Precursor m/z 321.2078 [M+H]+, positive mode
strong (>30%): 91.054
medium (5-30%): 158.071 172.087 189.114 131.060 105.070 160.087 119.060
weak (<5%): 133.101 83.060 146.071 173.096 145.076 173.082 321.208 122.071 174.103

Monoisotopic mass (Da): 320.2001
Possible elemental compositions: C17H33FS2 (-0.8 ppm), C20H24N4 (+1.3 ppm), C10H22F2N10 (+2.6 ppm); 8 CHNOPSFCl formulas within 5 ppm
Provide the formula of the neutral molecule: C20H24N4
Characteristic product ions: 91.054 = benzyl/tropylium
Which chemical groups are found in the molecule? secondary amine, benzene ring, pyridine, imidazole
2D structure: Cc1nccn1-c1ncccc1CNC(c1ccccc1)C(C)C
Instrument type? Orbitrap ID-X
CE: 45% (normalized)
